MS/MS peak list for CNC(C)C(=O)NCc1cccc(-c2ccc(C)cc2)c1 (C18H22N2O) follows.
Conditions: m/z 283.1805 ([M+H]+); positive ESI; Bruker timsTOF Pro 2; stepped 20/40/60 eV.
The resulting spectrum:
mz,intensity,formula
141.0701,25,
165.0706,584,C13H9+
166.0778,409,C13H10+
178.0781,31,C14H10+
179.0854,45,C14H11+
181.1020,999,C14H13+
198.1278,38,C14H16N+
238.1584,29,
283.1808,138,C18H23N2O+
CCS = 183.1
